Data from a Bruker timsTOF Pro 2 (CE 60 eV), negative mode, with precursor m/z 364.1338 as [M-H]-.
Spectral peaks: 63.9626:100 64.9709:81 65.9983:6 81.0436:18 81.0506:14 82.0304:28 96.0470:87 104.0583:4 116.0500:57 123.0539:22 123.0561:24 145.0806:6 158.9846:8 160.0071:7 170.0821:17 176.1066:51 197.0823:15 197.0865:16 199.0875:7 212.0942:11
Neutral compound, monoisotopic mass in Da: 365.1409
Which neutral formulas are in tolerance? C17H23N3O4S (+0.4 ppm), C14H21F2N3O6 (+3.4 ppm), C16H26F2NO2PS (+5.7 ppm), C12H21ClFN7O3 (+8.9 ppm); 80 CHNOPSFCl formulas within 10 ppm
Which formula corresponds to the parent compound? C17H23N3O4S
Any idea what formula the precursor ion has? C17H22N3O4S-
Top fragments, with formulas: 176.1066 C11H14NO-, 160.0071 C5H6NO3S-, 158.9846 C4H3N2O3S-, 116.0500 C8H6N-, 82.0304 C4H4NO-, 64.9709 HO2S-, 63.9626 O2S-
Compute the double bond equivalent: 8
Give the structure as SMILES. Cc1noc(C)c1S(=O)(=O)NCc1ccc(CN2CCOCC2)cc1
